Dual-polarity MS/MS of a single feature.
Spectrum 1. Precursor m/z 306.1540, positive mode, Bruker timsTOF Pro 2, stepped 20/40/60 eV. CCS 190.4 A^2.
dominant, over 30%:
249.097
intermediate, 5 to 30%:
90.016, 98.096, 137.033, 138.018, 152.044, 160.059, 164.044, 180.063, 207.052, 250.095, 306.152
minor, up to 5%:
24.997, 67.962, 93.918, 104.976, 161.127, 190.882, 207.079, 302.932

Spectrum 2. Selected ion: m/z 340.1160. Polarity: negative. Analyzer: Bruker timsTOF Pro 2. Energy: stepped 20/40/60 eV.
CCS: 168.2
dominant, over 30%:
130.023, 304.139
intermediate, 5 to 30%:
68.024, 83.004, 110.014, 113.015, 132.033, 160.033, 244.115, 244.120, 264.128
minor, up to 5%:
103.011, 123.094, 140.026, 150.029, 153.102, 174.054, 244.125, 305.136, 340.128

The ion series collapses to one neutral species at 305.1467 from 306.1540 as [M+H]+; 305.1466 from 340.1160 as [M+Cl]-.
formula	C12H18F3N5O
fragments	from the [M+Cl]- precursor, 304.139 C12H17F3N5O-, 264.128 C12H15FN5O-, 244.120 C12H14N5O-, 130.023 C4H2F2N3-, 68.024 C2H2N3-
smiles	CCC1NCCC1C(=O)NCC(n1cncn1)C(F)(F)F
name	2-ethyl-N-[3,3,3-trifluoro-2-(1H-1,2,4-triazol-1-yl)propyl]pyrrolidine-3-carboxamide
